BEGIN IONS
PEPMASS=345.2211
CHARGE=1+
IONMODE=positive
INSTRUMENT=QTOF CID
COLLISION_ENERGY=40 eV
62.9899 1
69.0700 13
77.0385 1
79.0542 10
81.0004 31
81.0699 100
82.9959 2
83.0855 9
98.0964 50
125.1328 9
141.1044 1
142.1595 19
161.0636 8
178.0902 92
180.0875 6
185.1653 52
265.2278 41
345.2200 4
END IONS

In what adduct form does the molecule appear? [M+H]+
Which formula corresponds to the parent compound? C17H32N2O3S
Major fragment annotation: 265.2278 C16H29N2O+; 185.1653 C10H21N2O+; 178.0902 C7H16NO2S+; 142.1595 C9H20N+; 98.0964 C6H12N+; 81.0699 C6H9+; 81.0004 CH5O2S+; 69.0700 C5H9+
Structure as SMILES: CC1(C)CCCC(CNC(=O)NC2CCCC(S(C)(=O)=O)C2)C1
Q: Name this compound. 3-[(3,3-dimethylcyclohexyl)methyl]-1-(3-methanesulfonylcyclohexyl)urea
